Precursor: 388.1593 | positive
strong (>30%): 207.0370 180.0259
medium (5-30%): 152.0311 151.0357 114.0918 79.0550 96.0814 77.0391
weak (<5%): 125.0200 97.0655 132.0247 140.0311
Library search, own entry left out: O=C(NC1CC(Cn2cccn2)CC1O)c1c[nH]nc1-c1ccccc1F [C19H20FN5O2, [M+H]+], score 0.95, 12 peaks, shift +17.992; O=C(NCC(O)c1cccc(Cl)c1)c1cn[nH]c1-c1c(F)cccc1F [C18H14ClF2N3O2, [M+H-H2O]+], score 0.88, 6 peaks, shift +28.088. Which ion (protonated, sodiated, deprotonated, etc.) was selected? [M+H]+. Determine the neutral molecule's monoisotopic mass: 387.1507. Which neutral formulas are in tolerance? C19H22FN5OS (-2.3 ppm), C13H30ClN5O2S2 (-2.4 ppm), C19H19F2N5O2 (+3.5 ppm), C16H32Cl2NO3P (+6.0 ppm), C12H24F2N5O5P (+9.6 ppm); 93 CHNOPSFCl formulas within 10 ppm. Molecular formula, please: C19H19F2N5O2. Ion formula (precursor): C19H20F2N5O2+. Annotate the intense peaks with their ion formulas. 207.0370 C10H5F2N2O+, 114.0918 C6H12NO+, 96.0814 C6H10N+, 77.0391 C6H5+. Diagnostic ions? 77.0391 = phenyl. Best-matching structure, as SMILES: O=C(NC1CC(Cn2cccn2)CC1O)c1c[nH]nc1-c1c(F)cccc1F. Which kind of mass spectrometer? Bruker timsTOF Pro 2. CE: 60 eV. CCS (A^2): 186.7.
